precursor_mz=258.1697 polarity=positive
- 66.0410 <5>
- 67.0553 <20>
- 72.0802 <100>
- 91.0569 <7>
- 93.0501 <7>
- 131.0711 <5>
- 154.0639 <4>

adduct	[M+H]+
neutral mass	257.1627
candidate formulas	C13H23NO4 (-1.1 ppm), C14H24FNS (+4.2 ppm), C14H19N5 (-6.3 ppm), C9H19N7O2 (+9.3 ppm); 5 CHNOPSFCl formulas within 10 ppm
formula	C13H23NO4
groups	ester; amide
smiles	CCOC(=O)C(C)(C)N(C)C(=O)C1CCOCC1
instrument	Bruker timsTOF Pro 2
collision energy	60 eV
ccs	155.7
